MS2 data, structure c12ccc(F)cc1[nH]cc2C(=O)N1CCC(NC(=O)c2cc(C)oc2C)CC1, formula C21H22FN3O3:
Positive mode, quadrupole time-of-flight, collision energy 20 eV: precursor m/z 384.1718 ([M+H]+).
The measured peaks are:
M/Z	rel_int	ion
223.1453	100
162.0360	19	C9H5FNO+
384.1732	8	C21H23FN3O3+
123.0451	6
